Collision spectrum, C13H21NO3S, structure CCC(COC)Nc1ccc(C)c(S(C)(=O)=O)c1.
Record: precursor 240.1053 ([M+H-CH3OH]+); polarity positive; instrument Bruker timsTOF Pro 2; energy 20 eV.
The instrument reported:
large [> 30 %]: 198.0588 / 240.1052
medium [5–30 %]: 132.0809 / 146.0968 / 161.1202
small [≤ 5 %]: 119.0725
